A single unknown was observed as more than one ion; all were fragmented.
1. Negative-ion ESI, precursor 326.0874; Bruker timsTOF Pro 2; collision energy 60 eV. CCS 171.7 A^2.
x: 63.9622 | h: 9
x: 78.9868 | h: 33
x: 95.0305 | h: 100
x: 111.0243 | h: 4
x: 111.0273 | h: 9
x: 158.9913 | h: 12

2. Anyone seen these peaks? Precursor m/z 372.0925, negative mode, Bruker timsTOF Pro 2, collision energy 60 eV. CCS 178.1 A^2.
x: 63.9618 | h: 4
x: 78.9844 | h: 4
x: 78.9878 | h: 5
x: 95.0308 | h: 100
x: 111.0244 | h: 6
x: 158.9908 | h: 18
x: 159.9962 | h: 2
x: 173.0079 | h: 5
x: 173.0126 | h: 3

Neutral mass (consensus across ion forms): 327.0947 from 326.0874 as [M-H]-; 327.0943 from 372.0925 as [M+HCOO]-
Q: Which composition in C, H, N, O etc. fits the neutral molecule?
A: C15H18FNO4S
Q: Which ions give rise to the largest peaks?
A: from the [M-H]- precursor, 111.0273 C6H7S-, 95.0305 C6H4F-, 78.9868 CH3O2S-, 63.9622 O2S-
Q: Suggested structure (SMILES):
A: O=C(NCCS(=O)(=O)c1ccc(F)cc1)C1CC12CCOC2
